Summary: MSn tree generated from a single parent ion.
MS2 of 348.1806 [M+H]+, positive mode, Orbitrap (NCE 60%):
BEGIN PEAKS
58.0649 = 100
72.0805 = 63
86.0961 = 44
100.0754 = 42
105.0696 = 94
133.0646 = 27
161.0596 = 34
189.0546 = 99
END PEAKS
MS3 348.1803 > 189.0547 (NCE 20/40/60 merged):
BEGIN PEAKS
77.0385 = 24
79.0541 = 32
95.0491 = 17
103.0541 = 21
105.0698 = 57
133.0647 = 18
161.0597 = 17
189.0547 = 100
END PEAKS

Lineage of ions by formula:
C19H26NO5+ -(C8H17NO2)-> C11H9O3+
Elemental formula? C19H25NO5. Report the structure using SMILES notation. CCN(CC)C(=O)COc1ccc2oc(C)c(C(=O)OC(C)C)c2c1.
